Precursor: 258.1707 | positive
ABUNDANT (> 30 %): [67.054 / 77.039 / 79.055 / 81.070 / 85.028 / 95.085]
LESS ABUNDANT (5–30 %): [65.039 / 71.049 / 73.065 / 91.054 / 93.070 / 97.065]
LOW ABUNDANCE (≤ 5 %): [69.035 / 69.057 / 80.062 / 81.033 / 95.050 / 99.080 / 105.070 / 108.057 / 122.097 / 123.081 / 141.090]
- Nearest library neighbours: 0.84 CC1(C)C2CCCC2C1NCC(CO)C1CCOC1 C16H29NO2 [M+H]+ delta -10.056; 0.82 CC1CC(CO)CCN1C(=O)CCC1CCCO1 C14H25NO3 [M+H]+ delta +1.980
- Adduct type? [M+H]+
- What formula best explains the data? C13H23NO4
- What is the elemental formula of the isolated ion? C13H24NO4+
- Fragment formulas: 85.028 C4H5O2+, 81.070 C6H9+, 79.055 C6H7+, 77.039 C6H5+, 67.054 C5H7+
- Groups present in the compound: ester, amide, methoxy
- Give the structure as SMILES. C1CCOC(CCC(=O)NC(C)(C)C(=O)OC)C1
- Instrument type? Bruker timsTOF Pro 2
- Energy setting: 60 eV
- CCS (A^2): 161.6
